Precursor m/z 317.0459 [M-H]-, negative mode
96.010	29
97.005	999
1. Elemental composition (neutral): C14H11ClN4O3
2. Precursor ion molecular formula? C14H10ClN4O3-
3. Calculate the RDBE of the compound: 11
4. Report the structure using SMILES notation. n1oc(CNC(=O)c2cc(C)no2)nc1-c1ccc(Cl)cc1
5. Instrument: Bruker timsTOF Pro 2
6. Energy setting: 40 eV
7. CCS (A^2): 181.0
